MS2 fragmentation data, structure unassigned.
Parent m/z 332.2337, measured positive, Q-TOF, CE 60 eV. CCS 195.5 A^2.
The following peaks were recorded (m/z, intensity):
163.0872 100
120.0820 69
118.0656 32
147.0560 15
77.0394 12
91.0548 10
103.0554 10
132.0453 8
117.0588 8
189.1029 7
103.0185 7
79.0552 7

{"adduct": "[M+H]+", "neutral_mass": "331.2260", "precursor_ion": "C19H30N3O2+", "diagnostic_ions": "77.0394 = phenyl", "formula": "C19H29N3O2", "rdbe": "7", "smiles": "NC(=O)c1ccc(N2CCN(CCCC3CCOCC3)CC2)cc1"}
